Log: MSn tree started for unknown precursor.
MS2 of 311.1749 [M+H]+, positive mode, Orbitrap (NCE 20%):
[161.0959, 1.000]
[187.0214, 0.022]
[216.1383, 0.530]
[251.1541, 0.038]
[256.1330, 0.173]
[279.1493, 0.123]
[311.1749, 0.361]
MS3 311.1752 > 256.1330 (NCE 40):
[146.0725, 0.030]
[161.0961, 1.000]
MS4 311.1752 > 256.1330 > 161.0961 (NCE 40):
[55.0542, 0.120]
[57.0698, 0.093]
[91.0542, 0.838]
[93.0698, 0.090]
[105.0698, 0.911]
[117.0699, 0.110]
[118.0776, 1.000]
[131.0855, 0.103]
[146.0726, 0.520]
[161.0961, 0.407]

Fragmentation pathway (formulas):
C19H23N2O2+ -(C3H5N)-> C16H18NO2+ -(C5H5NO)-> C11H13O+
formula: C19H22N2O2
smiles: c1cc(OC2CN(C(=O)c3ccc(C(C)(C)C)cc3)C2)ccn1
